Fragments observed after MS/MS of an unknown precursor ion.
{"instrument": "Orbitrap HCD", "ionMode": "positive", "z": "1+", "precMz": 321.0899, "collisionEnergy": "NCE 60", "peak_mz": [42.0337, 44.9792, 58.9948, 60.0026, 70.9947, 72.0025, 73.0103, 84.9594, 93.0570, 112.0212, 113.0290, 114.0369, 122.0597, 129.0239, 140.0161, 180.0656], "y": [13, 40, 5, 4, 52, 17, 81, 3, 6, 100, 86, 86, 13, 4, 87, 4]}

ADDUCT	[M+H]+
FORMULA	C15H16N2O4S
SMILES	Cc1nc(C)c(C(=O)Nc2ccc(OCC(=O)O)cc2C)s1
